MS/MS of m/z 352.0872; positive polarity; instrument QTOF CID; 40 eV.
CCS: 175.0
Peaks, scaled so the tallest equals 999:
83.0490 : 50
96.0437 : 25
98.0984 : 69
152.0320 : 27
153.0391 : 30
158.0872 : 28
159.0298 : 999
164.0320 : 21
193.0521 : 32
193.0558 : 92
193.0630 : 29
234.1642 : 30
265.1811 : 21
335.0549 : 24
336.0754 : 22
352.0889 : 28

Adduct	[M+Na]+
Fragments	159.0298 C7H6NNaO2+
Formula	C17H13F2N3O2
Smiles	NC(=O)c1ccccc1OCc1ccn(-c2ccc(F)cc2F)n1
